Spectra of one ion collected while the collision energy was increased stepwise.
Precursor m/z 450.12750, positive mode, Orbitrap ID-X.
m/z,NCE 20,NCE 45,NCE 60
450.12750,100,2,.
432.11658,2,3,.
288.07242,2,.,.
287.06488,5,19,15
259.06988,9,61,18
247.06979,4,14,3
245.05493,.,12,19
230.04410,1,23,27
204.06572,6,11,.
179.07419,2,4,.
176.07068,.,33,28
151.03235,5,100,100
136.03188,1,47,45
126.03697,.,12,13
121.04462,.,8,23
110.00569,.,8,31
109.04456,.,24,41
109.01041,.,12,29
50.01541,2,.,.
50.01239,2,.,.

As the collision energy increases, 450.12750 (C24H21FN3O3S+) gives way to 151.03235 (C7H7N2S+) as the dominant ion.
Precursor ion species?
[M+H]+
Peak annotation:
287.06488 C15H12FN2OS+; 259.06988 C14H12FN2S+; 247.06979 C13H12FN2S+; 245.05493 C13H10FN2S+; 230.04410 C13H9FNS+; 204.06572 C11H10NO3+; 176.07068 C10H10NO2+; 151.03235 C7H7N2S+
Provide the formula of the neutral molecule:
C24H20FN3O3S
Resolved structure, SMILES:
C(Oc1cccc2c1CCNC2=O)C(=O)N1N=C(c2cccs2)CC1c1ccc(F)cc1
